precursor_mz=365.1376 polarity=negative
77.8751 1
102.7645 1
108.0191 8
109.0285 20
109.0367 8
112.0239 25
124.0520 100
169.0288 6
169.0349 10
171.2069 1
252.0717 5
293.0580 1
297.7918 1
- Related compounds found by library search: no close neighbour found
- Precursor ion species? [M+Cl]-
- What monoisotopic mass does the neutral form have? 330.1692
- Which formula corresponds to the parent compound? C17H22N4O3
- Elucidated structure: COc1cc(NC(=O)NC(c2ccccc2)C(C)(C)CO)ncn1
- Common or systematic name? 1-(3-hydroxy-2,2-dimethyl-1-phenylpropyl)-3-(6-methoxypyrimidin-4-yl)urea
- Which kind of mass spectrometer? Bruker timsTOF Pro 2
- Energy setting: 40 eV
- Collision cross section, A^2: 193.0
